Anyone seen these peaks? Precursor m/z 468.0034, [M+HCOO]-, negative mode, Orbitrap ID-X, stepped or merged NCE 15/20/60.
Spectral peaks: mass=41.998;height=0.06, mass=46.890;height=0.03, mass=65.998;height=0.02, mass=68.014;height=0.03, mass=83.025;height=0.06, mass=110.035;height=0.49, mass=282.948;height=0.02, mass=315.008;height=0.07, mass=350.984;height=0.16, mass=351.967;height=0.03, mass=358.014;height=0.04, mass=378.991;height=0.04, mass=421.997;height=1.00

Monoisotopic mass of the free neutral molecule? 423.0057. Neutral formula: C17H12Cl3N5O2. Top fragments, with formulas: 421.997 C17H11Cl3N5O2-, 350.984 C17H5Cl2N4O-, 110.035 C4H4N3O-, 41.998 CNO-. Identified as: Carboxyamidotriazole. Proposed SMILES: NC(=O)c1nnn(Cc2cc(Cl)c(C(=O)c3ccc(Cl)cc3)c(Cl)c2)c1N.
